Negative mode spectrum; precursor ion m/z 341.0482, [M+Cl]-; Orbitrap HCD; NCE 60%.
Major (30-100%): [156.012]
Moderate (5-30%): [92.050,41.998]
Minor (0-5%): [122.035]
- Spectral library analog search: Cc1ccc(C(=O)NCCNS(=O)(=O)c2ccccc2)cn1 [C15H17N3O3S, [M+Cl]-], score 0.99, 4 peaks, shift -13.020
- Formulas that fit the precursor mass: C13H14N4O3S (+0.4 ppm), C21H10N2O (-1.7 ppm), C9H18F3N2O2PS (+3.0 ppm), C10H21ClFO5P (-3.7 ppm), C10H12F6N2O2 (-4.9 ppm); 35 CHNOPSFCl formulas within 5 ppm
- Assigned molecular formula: C13H14N4O3S
- Going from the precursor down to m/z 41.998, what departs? C12H14ClN3O2S
- Sum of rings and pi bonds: 9
- In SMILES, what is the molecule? O=C(NCCNS(=O)(=O)c1ccccc1)c1cnccn1
